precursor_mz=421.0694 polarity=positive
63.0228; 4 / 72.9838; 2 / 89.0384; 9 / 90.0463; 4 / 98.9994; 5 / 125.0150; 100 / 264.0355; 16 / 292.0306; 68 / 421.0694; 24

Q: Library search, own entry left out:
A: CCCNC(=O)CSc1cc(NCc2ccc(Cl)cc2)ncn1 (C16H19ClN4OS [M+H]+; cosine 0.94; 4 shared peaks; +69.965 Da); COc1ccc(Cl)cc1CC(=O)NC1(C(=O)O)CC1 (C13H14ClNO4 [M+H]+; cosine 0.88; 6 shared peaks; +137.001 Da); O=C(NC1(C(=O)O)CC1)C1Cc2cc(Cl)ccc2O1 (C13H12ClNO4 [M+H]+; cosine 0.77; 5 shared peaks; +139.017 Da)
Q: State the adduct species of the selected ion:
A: [M+H]+
Q: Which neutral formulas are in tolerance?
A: C19H15ClF2N4OS (-0.5 ppm), C13H23Cl2FN4O2S2 (-0.5 ppm), C11H10F6N6O5 (+1.0 ppm), C17H19F2O6PS (+3.1 ppm); 149 CHNOPSFCl formulas within 5 ppm
Q: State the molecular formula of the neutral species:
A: C19H15ClF2N4OS
Q: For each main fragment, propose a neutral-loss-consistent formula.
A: 292.0306 C13H11ClN3OS+; 264.0355 C12H11ClN3S+; 125.0150 C7H6Cl+; 89.0384 C7H5+
Q: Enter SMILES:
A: O=C(CSc1cc(NCc2ccc(Cl)cc2)ncn1)Nc1cc(F)ccc1F
Q: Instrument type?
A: Orbitrap ID-X, MSn scans merged into one pseudo-MS2
Q: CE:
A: NCE 20/30/40/60 merged
